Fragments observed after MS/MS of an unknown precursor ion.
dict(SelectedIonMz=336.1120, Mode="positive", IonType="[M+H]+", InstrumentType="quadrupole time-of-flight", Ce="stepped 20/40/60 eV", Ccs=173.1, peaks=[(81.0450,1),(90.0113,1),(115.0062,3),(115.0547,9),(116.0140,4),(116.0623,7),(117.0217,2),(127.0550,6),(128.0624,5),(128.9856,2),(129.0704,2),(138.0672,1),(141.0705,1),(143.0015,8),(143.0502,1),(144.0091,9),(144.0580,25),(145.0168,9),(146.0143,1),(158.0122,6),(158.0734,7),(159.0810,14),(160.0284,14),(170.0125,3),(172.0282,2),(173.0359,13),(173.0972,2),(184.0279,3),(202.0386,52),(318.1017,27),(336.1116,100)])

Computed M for [M+H]+: 336.1120 - 1.0073 = 335.1047
Elemental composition C16H18ClN3O3 (+3.1 ppm, RDBE 9), picked from 74 formulas within 10 ppm.
Assign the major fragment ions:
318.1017 C16H17ClN3O2+, loss of water (H2O)
202.0386 C7H9ClN3O2+, loss of C9H10O
160.0284 C5H7ClN3O+, loss of C11H12O2
159.0810 C11H11O+, loss of C5H8ClN3O2
158.0122 C5H5ClN3O+, loss of C11H14O2
145.0168 C5H6ClN2O+, loss of C11H13NO2
143.0015 C5H4ClN2O+, loss of C11H15NO2
116.0623 C9H8+, loss of C7H11ClN3O3
115.0547 C9H7+, loss of C7H12ClN3O3
Matched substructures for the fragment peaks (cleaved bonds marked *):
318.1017 *C1CC(c2cccc(OC)c2)N(c2nc(OC)ncc2Cl)C1
202.0386 *C(O)CN(*)c1nc(OC)ncc1Cl
160.0284 *N(*)c1nc(OC)ncc1Cl
158.0122 *N(*)c1nc(OC)ncc1Cl
Answer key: 1-(5-chloro-2-methoxypyrimidin-4-yl)-5-(3-methoxyphenyl)pyrrolidin-3-ol (C16H18ClN3O3); SMILES COc1cccc(C2CC(O)CN2c2nc(OC)ncc2Cl)c1
